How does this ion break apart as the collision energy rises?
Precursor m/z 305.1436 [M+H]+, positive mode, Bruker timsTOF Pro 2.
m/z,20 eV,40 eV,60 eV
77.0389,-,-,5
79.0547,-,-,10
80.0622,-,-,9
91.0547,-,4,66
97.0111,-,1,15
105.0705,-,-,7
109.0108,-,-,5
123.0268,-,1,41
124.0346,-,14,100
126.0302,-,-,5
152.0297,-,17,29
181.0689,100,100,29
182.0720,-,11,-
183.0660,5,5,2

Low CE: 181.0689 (C10H13OS+) most intense. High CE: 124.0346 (C7H8S+) most intense.
Exercise: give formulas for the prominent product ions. 181.0689 C10H13OS+; 124.0346 C7H8S+; 123.0268 C7H7S+
Give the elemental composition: C15H20N4OS
Predicted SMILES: CCCc1sc(C(=O)N2CC(n3cncn3)C2)cc1CC
